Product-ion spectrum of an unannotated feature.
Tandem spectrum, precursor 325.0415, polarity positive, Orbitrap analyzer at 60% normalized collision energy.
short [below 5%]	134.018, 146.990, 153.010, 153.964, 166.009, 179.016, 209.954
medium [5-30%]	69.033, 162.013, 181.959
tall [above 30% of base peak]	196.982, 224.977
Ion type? [M+H]+. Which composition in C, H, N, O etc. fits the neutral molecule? C14H13ClN2O3S. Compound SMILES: COc1ccc2c(Cl)c(C(=O)NNC(=O)C3CC3)sc2c1.
